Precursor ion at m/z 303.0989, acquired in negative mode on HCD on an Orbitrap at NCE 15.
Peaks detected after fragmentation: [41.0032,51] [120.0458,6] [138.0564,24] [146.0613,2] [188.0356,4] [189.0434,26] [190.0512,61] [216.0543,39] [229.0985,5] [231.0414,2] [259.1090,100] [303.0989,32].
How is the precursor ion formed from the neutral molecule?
[M-H]-
Candidate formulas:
C15H16N2O5 (+0.8 ppm), C8H13F5N6O (-3.0 ppm), C11H20F3O4P (+3.4 ppm), C11H23F2O3PS (-3.9 ppm); 25 CHNOPSFCl formulas within 5 ppm
Based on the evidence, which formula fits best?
C15H16N2O5
Translate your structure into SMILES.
CC(C)c1cc(C(=O)N2CCc3occc3C2C(=O)O)on1
